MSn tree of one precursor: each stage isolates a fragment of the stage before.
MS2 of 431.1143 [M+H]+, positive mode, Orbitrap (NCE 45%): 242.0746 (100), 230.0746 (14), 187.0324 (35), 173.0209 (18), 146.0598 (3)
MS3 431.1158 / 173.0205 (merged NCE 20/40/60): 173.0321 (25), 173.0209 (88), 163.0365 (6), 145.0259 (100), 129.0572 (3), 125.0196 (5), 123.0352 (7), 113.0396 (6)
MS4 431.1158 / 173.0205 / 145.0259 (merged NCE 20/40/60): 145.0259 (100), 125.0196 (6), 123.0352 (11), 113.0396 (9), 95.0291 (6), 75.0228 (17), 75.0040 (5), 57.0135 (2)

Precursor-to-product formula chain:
C21H18F3N4OS+, minus C13H14N4S gives C8H4F3O+, minus CO gives C7H4F3+
{"formula": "C21H17F3N4OS", "smiles": "CCc1nn2c(CNC(=O)c3ccc(C(F)(F)F)cc3)c(-c3ccccc3)nc2s1", "name": "N-({2-ETHYL-6-PHENYLIMIDAZO[2,1-B][1,3,4]THIADIAZOL-5-YL}METHYL)-4-(TRIFLUOROMETHYL)BENZAMIDE"}
